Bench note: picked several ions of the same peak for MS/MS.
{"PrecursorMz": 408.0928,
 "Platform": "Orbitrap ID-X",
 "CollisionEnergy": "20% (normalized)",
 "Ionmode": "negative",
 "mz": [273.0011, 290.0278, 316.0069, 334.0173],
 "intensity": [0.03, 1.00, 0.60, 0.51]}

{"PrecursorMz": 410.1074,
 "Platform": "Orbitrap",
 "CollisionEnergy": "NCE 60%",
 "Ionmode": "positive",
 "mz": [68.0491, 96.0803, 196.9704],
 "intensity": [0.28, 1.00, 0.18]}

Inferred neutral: 409.1001 from 408.0928 as [M-H]-; 409.1001 from 410.1074 as [M+H]+
{"formula": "C18H24BrN3O3", "smiles": "CC(C)(C)OC(=O)N1C2CCC(C2)C1C(=O)Nc1ccc(Br)cc1N"}
